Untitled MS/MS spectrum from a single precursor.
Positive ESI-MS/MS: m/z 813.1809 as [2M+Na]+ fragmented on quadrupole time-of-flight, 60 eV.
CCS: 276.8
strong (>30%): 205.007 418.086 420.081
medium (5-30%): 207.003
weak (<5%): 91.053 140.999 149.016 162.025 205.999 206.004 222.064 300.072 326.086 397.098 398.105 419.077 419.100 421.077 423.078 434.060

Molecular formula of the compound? C19H22ClNO4S. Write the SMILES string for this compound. CCCCN(C(=O)c1ccc(-c2ccccc2Cl)o1)C1CCS(=O)(=O)C1. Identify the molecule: N-butyl-5-(2-chlorophenyl)-N-(1,1-dioxo-1lambda6-thiolan-3-yl)furan-2-carboxamide.
